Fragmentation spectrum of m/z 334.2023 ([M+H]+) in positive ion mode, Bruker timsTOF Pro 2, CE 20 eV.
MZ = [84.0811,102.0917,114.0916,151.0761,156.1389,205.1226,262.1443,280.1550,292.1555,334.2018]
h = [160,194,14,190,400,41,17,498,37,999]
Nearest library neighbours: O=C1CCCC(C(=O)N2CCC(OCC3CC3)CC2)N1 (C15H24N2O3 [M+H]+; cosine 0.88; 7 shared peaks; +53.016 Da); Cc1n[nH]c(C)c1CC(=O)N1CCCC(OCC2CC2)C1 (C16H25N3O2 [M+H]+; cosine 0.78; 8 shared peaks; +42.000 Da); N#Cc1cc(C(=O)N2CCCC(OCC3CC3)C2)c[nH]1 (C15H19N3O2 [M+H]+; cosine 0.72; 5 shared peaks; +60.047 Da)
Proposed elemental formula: C19H27NO4
Number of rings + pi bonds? 7
Assigned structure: COc1cccc(OC)c1CC(=O)N1CCCC(OCC2CC2)C1
What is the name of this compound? 1-[3-(cyclopropylmethoxy)piperidin-1-yl]-2-(2,6-dimethoxyphenyl)ethan-1-one
